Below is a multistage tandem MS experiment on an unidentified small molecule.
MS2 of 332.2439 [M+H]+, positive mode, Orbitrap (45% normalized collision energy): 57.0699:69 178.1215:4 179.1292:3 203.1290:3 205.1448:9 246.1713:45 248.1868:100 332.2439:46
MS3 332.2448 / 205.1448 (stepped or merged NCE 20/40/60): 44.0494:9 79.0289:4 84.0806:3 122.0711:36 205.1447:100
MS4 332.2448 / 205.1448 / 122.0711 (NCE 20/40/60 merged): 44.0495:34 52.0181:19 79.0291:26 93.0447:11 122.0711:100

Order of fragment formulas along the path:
C18H30N5O+, minus C7H13NO gives C11H17N4+, minus C5H9N gives C6H8N3+
1. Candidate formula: C18H29N5O
2. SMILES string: n1nc(N2CCCCC2)ccc1N1CCN(C(=O)C(C)(C)C)CC1
3. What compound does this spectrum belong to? 2,2-DIMETHYL-1-{4-[6-(PIPERIDIN-1-YL)PYRIDAZIN-3-YL]PIPERAZIN-1-YL}PROPAN-1-ONE
